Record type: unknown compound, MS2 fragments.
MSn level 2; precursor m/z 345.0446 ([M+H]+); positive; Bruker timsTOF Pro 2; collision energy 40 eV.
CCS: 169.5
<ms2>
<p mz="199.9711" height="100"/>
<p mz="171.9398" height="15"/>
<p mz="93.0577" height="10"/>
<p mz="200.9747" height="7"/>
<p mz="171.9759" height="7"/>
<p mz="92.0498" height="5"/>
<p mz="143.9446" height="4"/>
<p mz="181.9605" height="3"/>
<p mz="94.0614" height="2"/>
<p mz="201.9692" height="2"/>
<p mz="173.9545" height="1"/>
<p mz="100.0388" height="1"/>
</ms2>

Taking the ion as [M+H]+, the neutral mass is 345.0446 - 1.0073 = 344.0373 Da.
Elemental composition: C13H17BrN2O4, +0.4 ppm, RDBE 6.
Interpretation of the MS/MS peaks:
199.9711 C7H7BrNO+, loss of C6H11NO3
171.9759 C6H7BrN+, loss of C7H11NO4
171.9398 C5H3BrNO+, loss of C8H15NO3
143.9446 C4H3BrN+, loss of C9H15NO4
93.0577 C6H7N+, loss of C7H11BrNO4
92.0498 C6H6N+, loss of C7H12BrNO4
Spectrum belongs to 1-(4-bromo-1-ethyl-1H-pyrrole-2-carbonyl)-3-methoxypyrrolidine-3-carboxylic acid (C13H17BrN2O4); structure given as CCn1cc(Br)cc1C(=O)N1CCC(OC)(C(=O)O)C1.
